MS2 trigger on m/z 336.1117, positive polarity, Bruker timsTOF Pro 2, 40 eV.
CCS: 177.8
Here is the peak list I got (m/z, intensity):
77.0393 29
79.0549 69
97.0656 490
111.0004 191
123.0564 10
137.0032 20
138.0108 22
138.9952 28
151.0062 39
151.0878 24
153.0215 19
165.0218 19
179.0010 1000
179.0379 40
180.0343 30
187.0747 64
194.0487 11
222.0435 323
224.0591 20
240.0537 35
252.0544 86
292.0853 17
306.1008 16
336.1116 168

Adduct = [M+H]+
Formula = C16H18ClN3O3
Smiles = Clc1cccc(-c2nnc(N3CCOC4(CCCOC4)C3)o2)c1
